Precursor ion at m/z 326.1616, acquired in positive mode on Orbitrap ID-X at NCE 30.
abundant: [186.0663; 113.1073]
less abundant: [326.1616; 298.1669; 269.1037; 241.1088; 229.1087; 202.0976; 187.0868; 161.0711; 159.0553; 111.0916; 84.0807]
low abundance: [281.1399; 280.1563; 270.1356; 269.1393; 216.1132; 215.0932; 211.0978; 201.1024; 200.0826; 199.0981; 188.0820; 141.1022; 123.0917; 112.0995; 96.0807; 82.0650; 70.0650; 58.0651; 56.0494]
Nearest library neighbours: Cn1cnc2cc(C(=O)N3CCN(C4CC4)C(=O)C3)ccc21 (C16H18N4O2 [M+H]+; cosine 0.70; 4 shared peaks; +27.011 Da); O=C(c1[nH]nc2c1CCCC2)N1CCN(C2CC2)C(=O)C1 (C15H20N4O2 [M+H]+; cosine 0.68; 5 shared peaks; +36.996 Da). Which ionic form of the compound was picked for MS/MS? [M+H]+. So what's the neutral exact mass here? 325.1539. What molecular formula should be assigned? C17H19N5O2. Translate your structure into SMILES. Cc1ccc(-n2cnnc2)c(C(=O)N2CCN(C3CC3)C(=O)C2)c1. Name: 1-cyclopropyl-4-[5-methyl-2-(4H-1,2,4-triazol-4-yl)benzoyl]piperazin-2-one.
